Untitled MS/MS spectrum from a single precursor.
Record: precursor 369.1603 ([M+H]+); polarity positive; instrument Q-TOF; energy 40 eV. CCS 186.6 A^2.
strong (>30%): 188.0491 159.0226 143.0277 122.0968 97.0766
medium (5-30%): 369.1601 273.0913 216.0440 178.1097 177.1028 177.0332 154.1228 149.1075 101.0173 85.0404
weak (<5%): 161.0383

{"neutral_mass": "368.1518", "precursor_ion": "C16H25N4O4S+", "fragments": "188.0491 C6H10N3O2S+, 122.0968 C8H12N+, 97.0766 C5H9N2+", "formula": "C16H24N4O4S", "rdbe": "7", "groups": "amide; methoxy; sulfonamide; pyrrolidine; imidazole", "smiles": "COC1C2CC3CN(C(=O)CNS(=O)(=O)c4cn(C)c(C)n4)C1C3C2"}
